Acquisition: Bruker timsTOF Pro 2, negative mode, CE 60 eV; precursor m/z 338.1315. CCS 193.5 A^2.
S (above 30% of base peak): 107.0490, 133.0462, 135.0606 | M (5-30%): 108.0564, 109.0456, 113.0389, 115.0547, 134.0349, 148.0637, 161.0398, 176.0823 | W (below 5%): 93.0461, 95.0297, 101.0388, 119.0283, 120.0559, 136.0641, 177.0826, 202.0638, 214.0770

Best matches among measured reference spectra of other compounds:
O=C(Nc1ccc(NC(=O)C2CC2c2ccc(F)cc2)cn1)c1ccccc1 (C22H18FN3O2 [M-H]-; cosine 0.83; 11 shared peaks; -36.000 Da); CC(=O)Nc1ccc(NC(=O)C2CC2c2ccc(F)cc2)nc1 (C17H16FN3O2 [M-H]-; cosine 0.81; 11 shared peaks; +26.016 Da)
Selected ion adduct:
[M-H]-
Formulas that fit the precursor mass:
C13H26ClN3O3S (+1.3 ppm), C19H18FN3O2 (+1.4 ppm), C19H21N3OS (-5.2 ppm), C9H22ClN9OS (+9.2 ppm); 48 CHNOPSFCl formulas within 10 ppm
Give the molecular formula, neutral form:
C19H18FN3O2
Determine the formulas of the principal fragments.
176.0823 C9H10N3O-; 135.0606 C9H8F-; 133.0462 C9H6F-; 115.0547 C9H7-; 108.0564 C5H6N3-
Which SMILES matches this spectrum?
c1(NC(=O)C2CC2)ccc(NC(=O)C2CC2c2cccc(F)c2)cn1
Structure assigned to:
N-(6-cyclopropaneamidopyridin-3-yl)-2-(3-fluorophenyl)cyclopropane-1-carboxamide
